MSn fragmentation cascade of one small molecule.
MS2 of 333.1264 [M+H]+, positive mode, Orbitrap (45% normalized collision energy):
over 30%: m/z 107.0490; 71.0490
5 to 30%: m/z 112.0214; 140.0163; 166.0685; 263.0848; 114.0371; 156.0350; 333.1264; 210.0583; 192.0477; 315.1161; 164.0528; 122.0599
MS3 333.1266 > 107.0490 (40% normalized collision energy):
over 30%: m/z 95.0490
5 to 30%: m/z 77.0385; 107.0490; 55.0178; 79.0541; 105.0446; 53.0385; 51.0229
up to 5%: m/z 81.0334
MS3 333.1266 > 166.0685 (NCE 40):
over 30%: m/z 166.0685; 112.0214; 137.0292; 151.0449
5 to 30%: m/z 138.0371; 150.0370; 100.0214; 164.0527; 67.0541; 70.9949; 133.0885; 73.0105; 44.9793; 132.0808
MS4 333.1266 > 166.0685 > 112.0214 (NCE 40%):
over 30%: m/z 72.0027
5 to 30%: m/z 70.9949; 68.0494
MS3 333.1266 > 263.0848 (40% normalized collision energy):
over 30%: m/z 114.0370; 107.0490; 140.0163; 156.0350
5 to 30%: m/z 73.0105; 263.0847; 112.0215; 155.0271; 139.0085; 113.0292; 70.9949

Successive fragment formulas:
C17H21N2O3S+ -(C10H14N2O2S)-> C7H7O+
C17H21N2O3S+ -(C8H9NO3)-> C9H12NS+ -(C4H6)-> C5H6NS+
C17H21N2O3S+ -(C4H6O)-> C13H15N2O2S+
Formula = C17H20N2O3S
Smiles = Cc1nc(C2CCCOC2)sc1C(=O)NCc1cccc(O)c1
